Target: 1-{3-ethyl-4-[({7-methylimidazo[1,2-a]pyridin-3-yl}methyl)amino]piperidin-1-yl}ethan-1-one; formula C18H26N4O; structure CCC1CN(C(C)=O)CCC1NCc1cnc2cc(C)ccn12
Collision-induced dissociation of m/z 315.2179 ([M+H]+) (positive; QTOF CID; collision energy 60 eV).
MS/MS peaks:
Major [above 30% of base peak]: 92.0495 [C6H6N+] 133.0766 [C8H9N2+] 145.0767 [C9H9N2+]. Moderate [5-30%]: 144.0680 [C9H8N2+]. Minor [below 5%]: 65.0376 [C5H5+] 91.0543 [C7H7+] 112.1114 [C7H14N+].
Ion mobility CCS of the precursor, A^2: 177.5
